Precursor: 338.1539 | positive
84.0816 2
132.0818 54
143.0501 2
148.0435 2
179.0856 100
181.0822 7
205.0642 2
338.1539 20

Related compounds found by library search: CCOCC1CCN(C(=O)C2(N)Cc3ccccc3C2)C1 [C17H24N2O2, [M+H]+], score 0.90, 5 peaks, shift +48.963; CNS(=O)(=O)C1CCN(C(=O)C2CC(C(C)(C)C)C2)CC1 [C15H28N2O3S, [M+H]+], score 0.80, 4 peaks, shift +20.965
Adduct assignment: [M+H]+
Chemical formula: C16H23N3O3S
Motif-indicating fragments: 84.0816 = tetrahydropyridinium (piperidine type)
Q: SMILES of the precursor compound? CNS(=O)(=O)C1CCCN(C(=O)C2(N)Cc3ccccc3C2)C1
MS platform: Bruker timsTOF Pro 2
Which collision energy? 20 eV
Collision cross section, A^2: 173.6
